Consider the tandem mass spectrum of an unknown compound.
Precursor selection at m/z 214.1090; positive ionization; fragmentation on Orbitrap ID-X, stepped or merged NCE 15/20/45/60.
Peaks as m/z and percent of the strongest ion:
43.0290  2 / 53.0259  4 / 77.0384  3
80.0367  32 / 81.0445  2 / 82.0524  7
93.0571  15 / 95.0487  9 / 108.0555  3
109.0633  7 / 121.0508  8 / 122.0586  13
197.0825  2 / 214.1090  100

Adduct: [M+H]+
Formula: C11H11N5
Class: Pyridines and derivatives / Aminopyridines and derivatives
Smiles: Nc1ccc(N=Nc2ccccc2)c(N)n1
Name: phenazopyridine
